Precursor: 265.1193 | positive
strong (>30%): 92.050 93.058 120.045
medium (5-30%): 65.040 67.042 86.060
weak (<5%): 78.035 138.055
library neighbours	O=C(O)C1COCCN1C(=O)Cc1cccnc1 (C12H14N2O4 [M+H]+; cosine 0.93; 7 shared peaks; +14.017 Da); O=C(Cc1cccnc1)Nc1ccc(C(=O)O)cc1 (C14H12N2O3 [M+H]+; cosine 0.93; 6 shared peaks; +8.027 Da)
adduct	[M+H]+
formula	C13H16N2O4
fragments	120.045 C7H6NO+; 93.058 C6H7N+; 92.050 C6H6N+
smiles	O=C(O)CC1COCCN1C(=O)Cc1cccnc1
instrument	Bruker timsTOF Pro 2
collision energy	60 eV
